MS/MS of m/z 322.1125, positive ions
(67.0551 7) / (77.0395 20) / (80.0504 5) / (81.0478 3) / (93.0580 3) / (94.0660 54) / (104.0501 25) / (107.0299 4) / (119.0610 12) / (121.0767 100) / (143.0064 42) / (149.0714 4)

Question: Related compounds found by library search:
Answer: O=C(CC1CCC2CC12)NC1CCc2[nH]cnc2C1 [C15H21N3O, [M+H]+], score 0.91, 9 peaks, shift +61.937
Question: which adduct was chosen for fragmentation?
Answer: [M+H]+
Question: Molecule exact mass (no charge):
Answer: 321.1044
Question: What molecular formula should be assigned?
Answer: C16H17ClFN3O
Question: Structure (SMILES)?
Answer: O=C(C1CCCc2[nH]cnc21)N(C)Cc1c(F)cccc1Cl
Question: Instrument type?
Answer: Bruker timsTOF Pro 2
Question: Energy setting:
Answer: 60 eV
Question: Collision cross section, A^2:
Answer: 174.2
